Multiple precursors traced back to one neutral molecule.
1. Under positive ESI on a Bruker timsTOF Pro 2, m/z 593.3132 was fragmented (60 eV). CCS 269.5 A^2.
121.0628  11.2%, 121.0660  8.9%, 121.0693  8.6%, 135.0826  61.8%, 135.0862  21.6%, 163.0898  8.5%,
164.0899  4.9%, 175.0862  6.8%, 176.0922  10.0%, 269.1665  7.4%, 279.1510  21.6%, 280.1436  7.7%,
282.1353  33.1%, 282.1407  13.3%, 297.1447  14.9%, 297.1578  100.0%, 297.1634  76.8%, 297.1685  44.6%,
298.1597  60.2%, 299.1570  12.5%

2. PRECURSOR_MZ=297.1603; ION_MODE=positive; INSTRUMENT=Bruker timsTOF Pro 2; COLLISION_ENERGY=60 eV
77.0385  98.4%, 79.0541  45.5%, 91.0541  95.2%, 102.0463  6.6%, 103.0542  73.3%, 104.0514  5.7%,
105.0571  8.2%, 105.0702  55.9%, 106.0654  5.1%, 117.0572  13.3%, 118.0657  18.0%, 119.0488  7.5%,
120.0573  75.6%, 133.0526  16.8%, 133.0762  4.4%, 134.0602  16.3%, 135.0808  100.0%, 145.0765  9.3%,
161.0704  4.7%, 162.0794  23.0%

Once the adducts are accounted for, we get 296.1530 from 593.3132 as [2M+H]+, 296.1530 from 297.1603 as [M+H]+.
What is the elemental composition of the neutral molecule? C18H20N2O2
Fragment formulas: from the [2M+H]+ precursor, 297.1578 C18H21N2O2+; 282.1353 C17H18N2O2+; 279.1510 C18H19N2O+; 269.1665 C17H21N2O+; 121.0660 C8H9O+
Give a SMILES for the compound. COc1cc(CNc2ccc3c(c2)CCNC3=O)ccc1C
